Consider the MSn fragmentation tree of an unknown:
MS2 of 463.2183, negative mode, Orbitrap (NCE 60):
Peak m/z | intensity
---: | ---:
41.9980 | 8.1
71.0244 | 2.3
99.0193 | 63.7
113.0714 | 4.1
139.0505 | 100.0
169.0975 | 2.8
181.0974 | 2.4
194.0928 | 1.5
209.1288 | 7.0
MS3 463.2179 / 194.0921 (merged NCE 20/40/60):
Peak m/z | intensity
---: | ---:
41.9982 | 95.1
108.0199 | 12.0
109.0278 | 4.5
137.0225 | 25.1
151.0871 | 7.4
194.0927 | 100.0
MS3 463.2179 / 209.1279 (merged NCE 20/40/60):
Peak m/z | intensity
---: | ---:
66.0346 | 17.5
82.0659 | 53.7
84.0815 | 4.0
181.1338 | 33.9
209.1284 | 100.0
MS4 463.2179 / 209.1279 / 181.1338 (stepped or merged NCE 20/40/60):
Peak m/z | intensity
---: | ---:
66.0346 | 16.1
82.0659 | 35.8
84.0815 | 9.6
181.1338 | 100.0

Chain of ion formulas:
C22H31N4O7-, minus C13H19NO5 gives C9H12N3O2-
C22H31N4O7-, minus C11H14N2O5 gives C11H17N2O2-, minus CO gives C10H17N2O-
Ionized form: [M+HCOO]-. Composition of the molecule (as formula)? C21H30N4O5. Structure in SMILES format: CC(C)CC(NC(=O)C1CCCN1C(=O)OCc1ccccc1)C(=O)NCC(N)=O. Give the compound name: Z-Pro-leu-gly-NH2.
